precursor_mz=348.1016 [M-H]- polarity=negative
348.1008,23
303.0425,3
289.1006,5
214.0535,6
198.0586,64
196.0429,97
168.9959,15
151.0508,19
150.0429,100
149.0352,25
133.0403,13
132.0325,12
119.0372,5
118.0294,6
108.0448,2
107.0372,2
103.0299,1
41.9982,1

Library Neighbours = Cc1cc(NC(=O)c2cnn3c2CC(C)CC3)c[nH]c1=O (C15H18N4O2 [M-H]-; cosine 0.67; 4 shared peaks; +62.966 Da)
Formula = C16H19N3O4S
Fragments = 198.0586 C9H12NO2S-, 196.0429 C9H10NO2S-, 151.0508 C7H7N2O2-, 150.0429 C7H6N2O2-, 149.0352 C7H5N2O2-
Rdbe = 9
Smiles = CN(C)Cc1ccc(S(=O)(=O)n2ccc(C=CC(=O)NO)c2)cc1
Name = Resminostat
Instrument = Orbitrap ID-X
Collision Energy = 15% (normalized)
